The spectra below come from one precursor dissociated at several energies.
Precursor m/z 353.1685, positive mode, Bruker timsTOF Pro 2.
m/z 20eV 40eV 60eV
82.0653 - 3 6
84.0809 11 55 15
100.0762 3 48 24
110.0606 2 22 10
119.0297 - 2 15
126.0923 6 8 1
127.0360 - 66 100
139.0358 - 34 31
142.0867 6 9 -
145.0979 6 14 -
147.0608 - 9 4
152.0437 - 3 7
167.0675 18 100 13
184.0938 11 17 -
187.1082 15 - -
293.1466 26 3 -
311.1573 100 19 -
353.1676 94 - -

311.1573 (C16H21F2N2O2+) is most intense at low collision energy but is overtaken by 127.0360 (C7H5F2+) at high collision energy.
How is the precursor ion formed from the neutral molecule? [M+H]+
From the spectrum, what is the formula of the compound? C18H22F2N2O3
Top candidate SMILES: c1cc(F)cc(F)c1C1(CNC(=O)C2(O)CCCN(C(C)=O)C2)CC1
